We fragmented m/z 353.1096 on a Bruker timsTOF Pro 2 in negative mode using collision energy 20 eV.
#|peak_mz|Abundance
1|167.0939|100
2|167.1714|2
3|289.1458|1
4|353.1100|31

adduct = [M-H]-
neutral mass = 354.1162
candidate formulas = C15H19FN4O3S (+1.9 ppm), C11H19FN4O8 (-5.1 ppm), C8H22ClF2N6O3P (+6.0 ppm), C19H21ClF2O2 (-8.3 ppm), C13H18F4N4OS (+8.8 ppm); 95 CHNOPSFCl formulas within 10 ppm
formula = C15H19FN4O3S
groups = methoxy; sulfonamide; benzene ring; pyrrolidine; aryl fluoride
smiles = COC1CN(S(=O)(=O)Cc2ccc(C)cc2F)CC1c1c[nH]nn1
